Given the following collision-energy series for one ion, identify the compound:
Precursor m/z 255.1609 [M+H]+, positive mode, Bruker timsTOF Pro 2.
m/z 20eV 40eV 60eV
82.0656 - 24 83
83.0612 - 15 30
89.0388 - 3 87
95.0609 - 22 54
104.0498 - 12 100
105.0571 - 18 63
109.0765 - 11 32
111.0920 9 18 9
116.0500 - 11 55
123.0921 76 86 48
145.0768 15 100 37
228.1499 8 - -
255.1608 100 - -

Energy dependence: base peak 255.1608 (C15H19N4+) at low CE -> 104.0498 (C7H6N+) at high CE.
Can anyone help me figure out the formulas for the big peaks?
145.0768 C9H9N2+, 123.0921 C7H11N2+, 116.0500 C8H6N+, 111.0920 C6H11N2+, 109.0765 C6H9N2+, 105.0571 C7H7N+, 104.0498 C7H6N+, 95.0609 C5H7N2+
What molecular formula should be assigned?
C15H18N4
Please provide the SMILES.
CCc1nn(C)cc1CNc1ccc(CC#N)cc1
Compound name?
2-(4-{[(3-ethyl-1-methyl-1H-pyrazol-4-yl)methyl]amino}phenyl)acetonitrile
